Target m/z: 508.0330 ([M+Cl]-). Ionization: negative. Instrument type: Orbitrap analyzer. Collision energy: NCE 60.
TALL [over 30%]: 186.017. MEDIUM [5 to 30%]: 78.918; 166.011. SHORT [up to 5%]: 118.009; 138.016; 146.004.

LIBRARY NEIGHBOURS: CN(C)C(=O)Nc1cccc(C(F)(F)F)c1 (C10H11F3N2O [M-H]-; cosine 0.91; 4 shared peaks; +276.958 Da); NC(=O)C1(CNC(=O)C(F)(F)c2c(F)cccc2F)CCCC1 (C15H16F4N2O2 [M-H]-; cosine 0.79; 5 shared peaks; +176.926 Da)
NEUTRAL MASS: 473.0633
CANDIDATE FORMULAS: C14H13ClF5N7O4 (-0.4 ppm), C20H13F6N3O2S (+0.7 ppm), C12H18F3NO15 (+1.6 ppm), C21H9F2N9OS (+3.6 ppm), C20H17ClFN7S2 (-5.0 ppm); 208 CHNOPSFCl formulas within 5 ppm
FORMULA: C20H13F6N3O2S
PRECURSOR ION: C20H13ClF6N3O2S-
FRAGMENTS: 166.011 C8H2F2NO-; 146.004 C8HFNO-; 138.016 C7H2F2N-
CLASS: Benzene and substituted derivatives / Benzoic acids and derivatives
SMILES: CC(C#N)(COc1cc(C#N)ccc1C(F)(F)F)NC(=O)c1ccc(SC(F)(F)F)cc1
NAME: Monepantel
